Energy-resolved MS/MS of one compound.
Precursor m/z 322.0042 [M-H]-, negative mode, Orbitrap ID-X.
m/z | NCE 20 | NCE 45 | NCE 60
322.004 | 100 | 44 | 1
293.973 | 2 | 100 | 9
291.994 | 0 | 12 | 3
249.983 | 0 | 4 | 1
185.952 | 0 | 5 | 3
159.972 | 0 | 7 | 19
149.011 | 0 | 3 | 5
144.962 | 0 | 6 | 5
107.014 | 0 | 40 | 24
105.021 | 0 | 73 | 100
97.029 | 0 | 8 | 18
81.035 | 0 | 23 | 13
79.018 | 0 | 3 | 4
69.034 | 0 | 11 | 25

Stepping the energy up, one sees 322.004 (C15H10Cl2NO3-) lose its lead to 105.021 (C6H3NO-).
{"fragments": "293.973 C13H6Cl2NO3-; 291.994 C14H8Cl2NO2-; 159.972 C6H4Cl2N-; 107.014 C6H3O2-; 105.021 C6H3NO-; 81.035 C5H5O-", "formula": "C15H11Cl2NO3", "smiles": "O=C(Nc1cc(Cl)cc(Cl)c1)c1ccc2c(c1)OCCO2"}
